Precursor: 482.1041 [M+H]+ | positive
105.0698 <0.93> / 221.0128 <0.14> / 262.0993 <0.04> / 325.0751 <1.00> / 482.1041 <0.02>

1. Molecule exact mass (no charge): 481.0975
2. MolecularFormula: C23H20ClN5O3S
3. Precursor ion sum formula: C23H21ClN5O3S+
4. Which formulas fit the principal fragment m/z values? 325.0751 C16H13N4O2S+, 221.0128 C8H5N4O2S+, 105.0698 C8H9+
5. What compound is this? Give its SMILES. S(CC(=O)Nc1ccc(OC)c(Cl)c1)c1nc2nccnc2c(=O)n1Cc1ccc(C)cc1
6. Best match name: N-(3-chloro-4-methoxyphenyl)-2-({3-[(4-methylphenyl)methyl]-4-oxo-3,4-dihydropteridin-2-yl}sulfanyl)acetamide
7. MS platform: Orbitrap ID-X
8. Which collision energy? NCE 15%
